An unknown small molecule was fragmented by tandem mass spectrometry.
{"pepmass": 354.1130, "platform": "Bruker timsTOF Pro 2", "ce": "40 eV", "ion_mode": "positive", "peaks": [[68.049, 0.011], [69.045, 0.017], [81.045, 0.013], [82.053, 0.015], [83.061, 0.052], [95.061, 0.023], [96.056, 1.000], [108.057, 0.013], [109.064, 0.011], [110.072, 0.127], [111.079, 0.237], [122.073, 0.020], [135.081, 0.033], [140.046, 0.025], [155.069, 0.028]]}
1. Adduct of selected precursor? [M+H]+
2. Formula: C15H19N3O5S
3. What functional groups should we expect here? carboxylic acid, methoxy, sulfonamide, benzene ring, pyrazole
4. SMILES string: COc1cc(C)c(S(=O)(=O)NC(C(=O)O)c2ccnn2C)cc1C
